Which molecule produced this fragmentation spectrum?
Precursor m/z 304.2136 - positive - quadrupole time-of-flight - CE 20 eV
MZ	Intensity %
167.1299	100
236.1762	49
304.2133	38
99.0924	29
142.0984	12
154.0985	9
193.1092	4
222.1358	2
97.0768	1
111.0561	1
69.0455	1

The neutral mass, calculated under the [M+H]+ assumption, is 304.2136 - 1.0073 = 303.2063 Da.
8 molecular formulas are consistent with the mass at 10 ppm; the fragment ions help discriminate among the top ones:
C16H25N5O +1.4 ppm, 100%
C13H26FN5O2 -2.4 ppm, 74%
C14H30N3O2P -4.1 ppm, 77%
C13H29N5OS -9.8 ppm, 74%
The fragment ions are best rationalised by C16H25N5O (delta +1.4 ppm, RDBE 7).
The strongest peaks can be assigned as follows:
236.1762 C13H22N3O+, loss of C3H4N2
193.1092 C9H13N4O+, loss of C7H13N
167.1299 C8H15N4+, loss of C8H11NO
154.0985 C7H12N3O+, loss of C9H14N2
142.0984 C6H12N3O+, loss of C10H14N2
99.0924 C5H11N2+, loss of C11H15N3O
Fragment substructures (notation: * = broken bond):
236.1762 *C1CN(C(=O)NCCC2=CCCC2)CCN1C
193.1092 *C(=O)N1CCN(C)C(c2ncc[nH]2)C1
167.1299 *N1CCN(C)C(c2ncc[nH]2)C1
154.0985 *CNC(=O)N1CCN(C)C(*)C1
Answer: C16H25N5O, CN1CCN(C(=O)NCCC2=CCCC2)CC1c1ncc[nH]1
